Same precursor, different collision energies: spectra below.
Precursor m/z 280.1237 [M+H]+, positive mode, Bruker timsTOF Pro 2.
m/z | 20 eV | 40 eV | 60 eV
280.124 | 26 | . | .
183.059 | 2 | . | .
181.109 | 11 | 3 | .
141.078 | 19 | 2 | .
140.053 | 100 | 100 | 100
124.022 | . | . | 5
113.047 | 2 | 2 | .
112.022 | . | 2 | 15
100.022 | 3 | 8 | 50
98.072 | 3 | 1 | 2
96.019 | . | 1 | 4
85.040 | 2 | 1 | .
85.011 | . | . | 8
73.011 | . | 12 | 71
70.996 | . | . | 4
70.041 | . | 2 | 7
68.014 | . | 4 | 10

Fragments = 181.109 C8H13N4O+; 141.078 C5H9N4O+; 140.053 C7H10NS+; 100.022 C4H6NS+
Formula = C12H17N5OS
Smiles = s1c(C)cnc1C(C)(C)NC(=O)c1cnnn1CC
